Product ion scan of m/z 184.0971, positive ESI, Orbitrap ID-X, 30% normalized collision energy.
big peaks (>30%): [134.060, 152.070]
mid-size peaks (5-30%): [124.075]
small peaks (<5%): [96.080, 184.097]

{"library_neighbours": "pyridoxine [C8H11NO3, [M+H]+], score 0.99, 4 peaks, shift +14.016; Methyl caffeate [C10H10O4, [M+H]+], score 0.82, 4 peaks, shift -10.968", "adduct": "[M+H]+", "neutral_mass": "183.0895", "formula": "C9H13NO3", "fragments": "152.070 C8H10NO2+; 134.060 C8H8NO+; 124.075 C7H10NO+", "class": "Pyridines and derivatives", "smiles": "COCc1c(CO)cnc(C)c1O", "name": "Ginkgotoxin", "reported_from": "Ginkgo biloba"}
